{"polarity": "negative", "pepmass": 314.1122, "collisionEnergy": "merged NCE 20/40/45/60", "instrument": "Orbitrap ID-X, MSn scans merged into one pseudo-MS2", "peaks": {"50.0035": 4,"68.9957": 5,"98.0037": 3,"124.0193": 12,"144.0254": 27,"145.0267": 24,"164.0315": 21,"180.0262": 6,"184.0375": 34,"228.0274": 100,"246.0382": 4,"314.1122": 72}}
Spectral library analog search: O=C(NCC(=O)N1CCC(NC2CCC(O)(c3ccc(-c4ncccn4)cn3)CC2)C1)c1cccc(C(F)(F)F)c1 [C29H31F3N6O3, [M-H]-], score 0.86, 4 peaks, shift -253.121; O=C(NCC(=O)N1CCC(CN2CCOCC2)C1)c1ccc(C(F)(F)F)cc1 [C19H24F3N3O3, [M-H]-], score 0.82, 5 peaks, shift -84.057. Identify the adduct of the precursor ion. [M-H]-. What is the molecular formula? C14H16F3N3O2. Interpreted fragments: 228.0274 C10H5F3NO2-; 184.0375 C9H5F3N-; 180.0262 C9H4F2NO-; 164.0315 C9H4F2N-; 145.0267 C7H4F3-. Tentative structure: NC1CCN(C(=O)CNC(=O)c2cccc(C(F)(F)F)c2)C1.
